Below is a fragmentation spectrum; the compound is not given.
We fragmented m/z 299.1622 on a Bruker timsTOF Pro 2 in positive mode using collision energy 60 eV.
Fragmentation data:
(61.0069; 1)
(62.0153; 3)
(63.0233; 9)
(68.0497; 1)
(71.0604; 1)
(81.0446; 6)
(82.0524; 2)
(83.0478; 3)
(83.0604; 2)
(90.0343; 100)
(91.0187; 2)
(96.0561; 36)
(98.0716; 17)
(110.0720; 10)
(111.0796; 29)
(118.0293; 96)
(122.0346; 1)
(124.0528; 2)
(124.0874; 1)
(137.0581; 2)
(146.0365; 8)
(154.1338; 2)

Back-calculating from [M+H]+, 299.1622 - 1.0073 yields a neutral mass of 298.1549 Da.
10 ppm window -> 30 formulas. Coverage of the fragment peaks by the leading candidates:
C12H19FN6O2 -1.4 ppm, 100%
C15H18N6O +2.4 ppm, 100%
C13H23N4O2P -3.1 ppm, 100%
C14H23ClN4O -3.7 ppm, 71%
C12H22N6OS -8.9 ppm, 98%
Tie-break: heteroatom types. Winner C15H18N6O (+2.4 ppm, RDBE 10); runner-up C12H19FN6O2 needs more element kinds.
Sub-formulas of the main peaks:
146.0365 C7H4N3O+, loss of C8H15N3
110.0720 C5H8N3+, loss of C10H11N3O
98.0716 C4H8N3+, loss of C11H11N3O
96.0561 C4H6N3+, loss of C11H13N3O
81.0446 C4H5N2+, loss of C11H14N4O
Each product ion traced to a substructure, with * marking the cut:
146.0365 *C(=O)c1ccc2[nH]nnc2c1
110.0720 *Cc1cc(N*)n(C)n1
98.0716 *Nc1cc(*)nn1C
96.0561 *Nc1cc(*)nn1C
Solution: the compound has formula C15H18N6O and SMILES CC(C)Cc1cc(NC(=O)c2ccc3[nH]nnc3c2)n(C)n1.
